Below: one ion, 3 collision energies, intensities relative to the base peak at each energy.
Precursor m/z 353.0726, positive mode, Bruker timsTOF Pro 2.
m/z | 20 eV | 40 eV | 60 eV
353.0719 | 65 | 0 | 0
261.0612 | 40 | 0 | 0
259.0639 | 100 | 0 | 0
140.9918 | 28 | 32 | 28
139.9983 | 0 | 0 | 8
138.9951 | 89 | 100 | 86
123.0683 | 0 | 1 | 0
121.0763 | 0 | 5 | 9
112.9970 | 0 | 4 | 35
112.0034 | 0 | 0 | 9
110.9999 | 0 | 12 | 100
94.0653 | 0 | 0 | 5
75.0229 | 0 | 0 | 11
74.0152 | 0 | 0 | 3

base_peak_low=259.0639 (C14H12ClN2O+); base_peak_high=110.9999 (C6H4Cl+)
1. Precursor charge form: [M+H]+
2. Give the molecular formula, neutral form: C16H17ClN2O3S
3. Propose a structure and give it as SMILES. CCS(=O)(=O)Nc1ccc(NC(=O)c2ccc(Cl)cc2)cc1C
